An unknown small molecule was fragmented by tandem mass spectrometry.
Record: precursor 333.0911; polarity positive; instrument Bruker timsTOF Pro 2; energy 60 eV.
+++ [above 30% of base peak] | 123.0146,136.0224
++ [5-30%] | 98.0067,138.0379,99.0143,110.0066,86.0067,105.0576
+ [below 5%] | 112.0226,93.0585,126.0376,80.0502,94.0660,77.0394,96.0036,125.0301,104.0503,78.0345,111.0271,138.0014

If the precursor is [M+H]+, then M = 333.0911 - 1.0073 = 332.0838 Da.
Accurate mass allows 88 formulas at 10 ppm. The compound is C16H16N2O4S (+2.2 ppm, 10 rings plus double bonds).
Identify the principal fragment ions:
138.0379 C7H8NS+, loss of C9H9NO4
136.0224 C7H6NS+, loss of C9H11NO4
123.0146 C6H5NS+, loss of C10H12NO4
110.0066 C5H4NS+, loss of C11H13NO4
99.0143 C4H5NS+, loss of C12H12NO4
98.0067 C4H4NS+, loss of C12H13NO4
86.0067 C3H4NS+, loss of C13H13NO4
Substructures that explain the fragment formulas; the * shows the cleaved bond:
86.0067 *c1cnc(*)s1
In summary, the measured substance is Cc1cc(NC(=O)c2cnc(C3CCCO3)s2)ccc1C(=O)O, of composition C16H16N2O4S.
